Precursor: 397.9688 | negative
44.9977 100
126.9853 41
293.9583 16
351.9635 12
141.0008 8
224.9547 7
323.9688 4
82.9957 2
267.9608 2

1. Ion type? [M+HCOO]-
2. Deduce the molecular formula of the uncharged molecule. C14H12BrNO3S
3. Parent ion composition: C15H13BrNO5S-
4. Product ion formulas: 351.9635 C14H11BrNO3S-; 126.9853 C5H3O2S-; 44.9977 CHO2-
5. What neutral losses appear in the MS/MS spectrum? CH2O2 (formic acid from the adduct) to 351.9635
6. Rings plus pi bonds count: 9
7. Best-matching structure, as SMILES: c1sccc1C(=O)OCC(=O)NCc1ccc(Br)cc1
8. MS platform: Orbitrap ID-X
9. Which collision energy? NCE 20
